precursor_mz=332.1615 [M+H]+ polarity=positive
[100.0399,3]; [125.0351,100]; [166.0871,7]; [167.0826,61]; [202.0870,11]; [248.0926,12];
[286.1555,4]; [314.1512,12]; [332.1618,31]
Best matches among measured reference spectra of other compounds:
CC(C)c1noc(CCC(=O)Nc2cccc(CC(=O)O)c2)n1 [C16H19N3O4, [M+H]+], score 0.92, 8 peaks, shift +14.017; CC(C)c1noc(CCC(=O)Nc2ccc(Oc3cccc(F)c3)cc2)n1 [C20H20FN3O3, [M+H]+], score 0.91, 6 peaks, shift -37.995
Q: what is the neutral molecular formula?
C17H21N3O4
What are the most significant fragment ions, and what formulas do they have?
314.1512 C17H20N3O3+; 202.0870 C12H12NO2+; 167.0826 C8H11N2O2+; 166.0871 C9H12NO2+; 125.0351 C5H5N2O2+
Any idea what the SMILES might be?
CC(C)c1noc(CCC(=O)Nc2ccc(C(C)C(=O)O)cc2)n1
Instrument:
Bruker timsTOF Pro 2
CE:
20 eV
CCS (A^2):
188.3
